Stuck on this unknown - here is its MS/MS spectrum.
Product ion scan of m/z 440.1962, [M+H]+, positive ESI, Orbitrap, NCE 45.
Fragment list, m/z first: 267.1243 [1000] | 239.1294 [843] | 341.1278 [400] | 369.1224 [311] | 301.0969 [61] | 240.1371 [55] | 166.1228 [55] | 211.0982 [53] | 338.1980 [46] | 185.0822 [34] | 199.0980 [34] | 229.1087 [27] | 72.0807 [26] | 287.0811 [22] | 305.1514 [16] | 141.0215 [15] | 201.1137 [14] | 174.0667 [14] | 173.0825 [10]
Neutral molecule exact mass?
439.1887
Which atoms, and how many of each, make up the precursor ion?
C22H27ClN7O+
For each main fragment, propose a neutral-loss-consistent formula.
369.1224 C18H18ClN6O+, 341.1278 C17H18ClN6+, 301.0969 C14H14ClN6+, 267.1243 C15H15N4O+, 239.1294 C14H15N4+
Write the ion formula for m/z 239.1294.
C14H15N4+
So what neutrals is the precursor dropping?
C4H9N (pyrrolidine) to 369.1224
Suggest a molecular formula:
C22H26ClN7O
Double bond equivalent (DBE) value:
13
Functional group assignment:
amide, aniline nitrogen, pyridine, piperidine, pyrrolidine, imidazole, pyrazole
Resolved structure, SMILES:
O=C(C1CCCN(c2ccc3[nH]c(C4(n5cc(Cl)cn5)CC4)nc3n2)C1)N1CCCC1
